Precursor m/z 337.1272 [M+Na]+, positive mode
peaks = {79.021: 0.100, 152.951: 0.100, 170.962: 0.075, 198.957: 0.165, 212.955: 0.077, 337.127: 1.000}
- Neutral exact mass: 314.1379
- Candidate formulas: C16H18N4O3 (+0.3 ppm), C16H26O2S2 (+1.8 ppm), C13H22ClF3N2O (+2.2 ppm), C12H22F3N2O2P (+2.8 ppm), C10H19N8O2P (+3.6 ppm); 21 CHNOPSFCl formulas within 5 ppm
- Write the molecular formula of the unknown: C16H18N4O3
- Which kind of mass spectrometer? Orbitrap ID-X
- Which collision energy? NCE 20/30/60 merged
